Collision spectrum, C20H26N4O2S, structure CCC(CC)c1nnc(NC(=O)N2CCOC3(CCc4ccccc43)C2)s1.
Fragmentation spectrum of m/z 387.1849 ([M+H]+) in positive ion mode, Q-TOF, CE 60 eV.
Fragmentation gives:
intense: [127.992 / 129.070 / 154.007 / 169.031 / 198.070]
moderate: [117.070 / 127.055 / 128.028 / 128.062 / 172.090]
faint: [85.970 / 91.055]
